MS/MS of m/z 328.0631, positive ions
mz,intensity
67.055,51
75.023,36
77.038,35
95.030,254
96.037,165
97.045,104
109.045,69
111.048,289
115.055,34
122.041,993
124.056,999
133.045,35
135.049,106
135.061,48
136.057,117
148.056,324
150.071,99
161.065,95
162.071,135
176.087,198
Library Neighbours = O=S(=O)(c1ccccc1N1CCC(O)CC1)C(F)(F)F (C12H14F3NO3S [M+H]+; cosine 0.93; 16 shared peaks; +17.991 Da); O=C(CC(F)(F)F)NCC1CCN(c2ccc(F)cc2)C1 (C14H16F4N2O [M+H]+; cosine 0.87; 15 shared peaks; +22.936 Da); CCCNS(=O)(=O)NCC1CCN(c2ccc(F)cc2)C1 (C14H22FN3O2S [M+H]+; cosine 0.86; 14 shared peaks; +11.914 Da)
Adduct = [M+H]+
Candidate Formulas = C12H13F4NO3S (+1.8 ppm), C11H19FNO3PS2 (+9.2 ppm), C9H9F4N5O4 (-9.9 ppm); 81 CHNOPSFCl formulas within 10 ppm
Formula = C12H13F4NO3S
Fragments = 176.087 C11H11FN+; 162.071 C10H9FN+; 150.071 C9H9FN+; 148.056 C9H7FN+; 97.045 C6H6F+; 96.037 C6H5F+; 75.023 C6H3+; 67.055 C5H7+
Diagnostic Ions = 77.038 = phenyl
Smiles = O=S(=O)(c1cc(F)ccc1N1CCC(O)CC1)C(F)(F)F
Instrument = Bruker timsTOF Pro 2
Collision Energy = 60 eV
Ccs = 157.3
